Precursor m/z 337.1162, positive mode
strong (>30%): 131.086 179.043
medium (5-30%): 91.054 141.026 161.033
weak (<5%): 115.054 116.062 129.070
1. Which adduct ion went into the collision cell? [M+H]+
2. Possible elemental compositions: C17H15F3N2O2 (+1.1 ppm), C23H13FN2 (+7.9 ppm), C14H19F3N2O2S (-9.0 ppm); 82 CHNOPSFCl formulas within 10 ppm
3. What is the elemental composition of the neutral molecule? C17H15F3N2O2
4. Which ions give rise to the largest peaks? 179.043 C6H6F3N2O+; 161.033 C6H4F3N2+; 141.026 C6H3F2N2+; 131.086 C10H11+; 91.054 C7H7+
5. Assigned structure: O=C(Cc1ccc2c(c1)CCC2)Nc1cc(C(F)(F)F)c[nH]c1=O
6. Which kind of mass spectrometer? Bruker timsTOF Pro 2
7. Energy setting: 40 eV
8. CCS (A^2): 174.8
